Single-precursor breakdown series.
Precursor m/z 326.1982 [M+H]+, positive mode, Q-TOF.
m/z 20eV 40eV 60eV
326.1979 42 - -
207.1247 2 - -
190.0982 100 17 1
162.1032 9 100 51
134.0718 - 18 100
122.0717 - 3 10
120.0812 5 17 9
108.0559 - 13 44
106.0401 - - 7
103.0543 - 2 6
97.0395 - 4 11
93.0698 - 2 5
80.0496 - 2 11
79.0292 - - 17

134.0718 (C7H8N3+) becomes the base peak at high energy, while 190.0982 (C10H12N3O+) holds that role at low energy.
{"fragments": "190.0982 C10H12N3O+, 162.1032 C9H12N3+, 134.0718 C7H8N3+, 122.0717 C6H8N3+, 120.0812 C8H10N+, 108.0559 C5H6N3+, 80.0496 C5H6N+, 79.0292 C4H3N2+", "formula": "C18H23N5O", "smiles": "N1(c2ncccn2)CCCC(C(=O)N2CCCC2c2ccc[nH]2)C1"}
